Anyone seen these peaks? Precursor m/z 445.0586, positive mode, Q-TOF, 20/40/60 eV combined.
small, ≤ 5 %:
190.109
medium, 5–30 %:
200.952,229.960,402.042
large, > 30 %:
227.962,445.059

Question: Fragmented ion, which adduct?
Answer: [M+H]+
Question: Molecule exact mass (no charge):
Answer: 444.0504
Question: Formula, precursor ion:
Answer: C19H15Cl2N6O3+
Question: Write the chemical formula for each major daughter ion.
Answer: 227.962 C9H4Cl2NO2+, 200.952 C8H3Cl2O2+, 190.109 C9H12N5+
Question: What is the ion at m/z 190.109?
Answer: C9H12N5+
Question: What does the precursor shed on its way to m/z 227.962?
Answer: C10H11N5O
Question: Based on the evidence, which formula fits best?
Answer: C19H14Cl2N6O3
Question: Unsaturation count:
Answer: 15
Question: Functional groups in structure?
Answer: amide, imide, benzene ring, aryl chloride
Question: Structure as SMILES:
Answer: CCn1nnnc1-c1cccc(NC(=O)CN2C(=O)c3cc(Cl)c(Cl)cc3C2=O)c1
